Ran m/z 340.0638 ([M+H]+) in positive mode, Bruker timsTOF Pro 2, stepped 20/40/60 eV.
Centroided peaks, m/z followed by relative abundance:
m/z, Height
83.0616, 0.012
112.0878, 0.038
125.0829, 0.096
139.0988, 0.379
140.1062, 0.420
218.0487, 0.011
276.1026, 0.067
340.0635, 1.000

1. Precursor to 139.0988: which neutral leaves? C7H4ClNO2S
2. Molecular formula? C13H14ClN5O2S
3. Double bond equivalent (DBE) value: 9
4. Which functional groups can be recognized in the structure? nitrile; sulfonamide; benzene ring; aryl chloride
5. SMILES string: CC(C)c1nc(NS(=O)(=O)c2cccc(Cl)c2C#N)n(C)n1
